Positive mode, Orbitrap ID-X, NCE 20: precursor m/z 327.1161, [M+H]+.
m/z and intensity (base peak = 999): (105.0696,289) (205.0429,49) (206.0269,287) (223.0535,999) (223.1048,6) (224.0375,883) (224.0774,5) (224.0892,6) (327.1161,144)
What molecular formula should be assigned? C18H18N2O2S. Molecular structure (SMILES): Cc1sc2ccn(C)c(=O)c2c1C(=O)NC(C)c1ccccc1. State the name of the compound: 2,5-DIMETHYL-4-OXO-N-(1-PHENYLETHYL)-4H,5H-THIENO[3,2-C]PYRIDINE-3-CARBOXAMIDE.
